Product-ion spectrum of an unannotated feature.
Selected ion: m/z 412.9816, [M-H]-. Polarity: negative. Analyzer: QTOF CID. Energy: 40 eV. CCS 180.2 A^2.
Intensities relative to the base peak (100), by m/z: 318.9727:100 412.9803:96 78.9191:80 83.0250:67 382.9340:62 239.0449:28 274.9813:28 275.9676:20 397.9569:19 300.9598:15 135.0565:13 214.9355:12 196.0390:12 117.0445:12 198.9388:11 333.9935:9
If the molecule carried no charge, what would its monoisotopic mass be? 413.9885
What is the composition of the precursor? C15H14BrN2O5S-
For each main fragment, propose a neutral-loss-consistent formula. 397.9569 C14H11BrN2O5S-; 382.9340 C13H8BrN2O5S-; 198.9388 C7H4BrO2-; 135.0565 C7H7N2O-; 117.0445 C7H5N2-; 78.9191 Br-
Anything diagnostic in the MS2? 78.9191 = bromide
Formula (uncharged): C15H15BrN2O5S
Calculate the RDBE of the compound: 9
Proposed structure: COc1cc(S(=O)(=O)Nc2ccccc2C(N)=O)c(OC)cc1Br
